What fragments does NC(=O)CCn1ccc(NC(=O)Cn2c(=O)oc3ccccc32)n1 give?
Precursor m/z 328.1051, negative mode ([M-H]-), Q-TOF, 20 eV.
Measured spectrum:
|ProductMz|height|
|---:|---:|
|179.0568|100|
|148.0399|89|
|108.0192|64|
|120.0463|19|
|108.0237|12|
|257.0678|7|
|104.0508|6|
|120.0409|6|
|118.0309|5|
CCS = 195.0
